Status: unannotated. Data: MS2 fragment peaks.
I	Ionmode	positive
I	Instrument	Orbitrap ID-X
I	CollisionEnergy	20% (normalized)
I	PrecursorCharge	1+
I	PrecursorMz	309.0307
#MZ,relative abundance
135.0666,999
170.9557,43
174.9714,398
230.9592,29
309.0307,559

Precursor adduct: [M+H]+. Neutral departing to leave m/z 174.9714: C6H6N4. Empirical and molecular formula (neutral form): C13H10Cl2N4O. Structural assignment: Oc1c(Cl)cc(Cl)cc1CNc1ccc2n[nH]nc2c1.
